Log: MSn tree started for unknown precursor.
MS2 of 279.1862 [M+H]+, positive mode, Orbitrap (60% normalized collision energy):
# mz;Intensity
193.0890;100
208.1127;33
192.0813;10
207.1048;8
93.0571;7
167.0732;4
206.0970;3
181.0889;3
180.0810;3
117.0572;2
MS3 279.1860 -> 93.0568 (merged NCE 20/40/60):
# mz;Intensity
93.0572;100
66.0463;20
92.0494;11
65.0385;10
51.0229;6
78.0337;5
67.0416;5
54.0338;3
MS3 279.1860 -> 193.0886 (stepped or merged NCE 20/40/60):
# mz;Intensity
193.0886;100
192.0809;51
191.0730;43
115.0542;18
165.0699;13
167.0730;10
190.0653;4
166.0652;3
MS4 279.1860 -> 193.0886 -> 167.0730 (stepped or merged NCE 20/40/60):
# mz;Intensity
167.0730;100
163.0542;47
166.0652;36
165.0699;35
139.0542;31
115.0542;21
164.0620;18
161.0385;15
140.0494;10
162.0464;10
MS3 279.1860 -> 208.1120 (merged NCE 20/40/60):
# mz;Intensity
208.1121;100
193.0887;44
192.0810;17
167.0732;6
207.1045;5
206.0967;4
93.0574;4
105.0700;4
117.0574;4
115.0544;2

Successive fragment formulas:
C19H23N2+ -(C5H12N)-> C14H11N+ -(C2H2)-> C12H9N+
C19H23N2+ -(C4H9N)-> C15H14N+
{"formula": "C19H22N2", "smiles": "Cc1ccc(C(=CCN2CCCC2)c2ccccn2)cc1", "name": "triprolidine"}
